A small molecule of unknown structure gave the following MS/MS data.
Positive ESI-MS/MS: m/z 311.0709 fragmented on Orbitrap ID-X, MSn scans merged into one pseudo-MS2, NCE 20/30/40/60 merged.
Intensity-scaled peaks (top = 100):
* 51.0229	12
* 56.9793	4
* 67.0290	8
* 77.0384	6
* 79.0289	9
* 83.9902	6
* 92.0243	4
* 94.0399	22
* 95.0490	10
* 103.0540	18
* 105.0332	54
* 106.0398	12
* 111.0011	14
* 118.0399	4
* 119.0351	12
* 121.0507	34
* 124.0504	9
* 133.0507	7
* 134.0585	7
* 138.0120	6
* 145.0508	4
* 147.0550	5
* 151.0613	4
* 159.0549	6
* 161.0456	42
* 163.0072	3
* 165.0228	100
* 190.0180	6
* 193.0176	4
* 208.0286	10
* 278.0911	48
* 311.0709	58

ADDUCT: [M+H]+
FORMULA: C14H10N6OS
SMILES: c1ccc(-c2nnc(CSc3ncnc4nc[nH]c34)o2)cc1
